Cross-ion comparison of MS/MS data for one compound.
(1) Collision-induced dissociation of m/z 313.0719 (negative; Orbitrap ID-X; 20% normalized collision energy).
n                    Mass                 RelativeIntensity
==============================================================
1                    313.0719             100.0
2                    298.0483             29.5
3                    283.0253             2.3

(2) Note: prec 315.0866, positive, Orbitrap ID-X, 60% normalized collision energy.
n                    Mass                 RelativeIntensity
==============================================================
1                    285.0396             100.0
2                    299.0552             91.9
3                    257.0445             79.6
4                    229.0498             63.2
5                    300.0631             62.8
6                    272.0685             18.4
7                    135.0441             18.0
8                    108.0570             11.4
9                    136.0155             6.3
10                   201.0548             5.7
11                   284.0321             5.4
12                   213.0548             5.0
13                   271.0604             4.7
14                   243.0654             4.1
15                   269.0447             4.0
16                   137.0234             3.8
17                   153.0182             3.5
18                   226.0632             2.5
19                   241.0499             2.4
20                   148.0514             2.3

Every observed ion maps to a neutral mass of 314.0792 from 313.0719 as [M-H]-; 314.0793 from 315.0866 as [M+H]+.
1. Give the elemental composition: C17H14O6
2. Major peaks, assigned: from the [M-H]- precursor, 298.0483 C16H10O6-
3. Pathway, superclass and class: Shikimates and Phenylpropanoids / Flavonoids / Flavonols
4. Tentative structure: c1(OC)ccc(-c2oc3cc(O)cc(O)c3c(=O)c2OC)cc1
5. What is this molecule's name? Ermanin
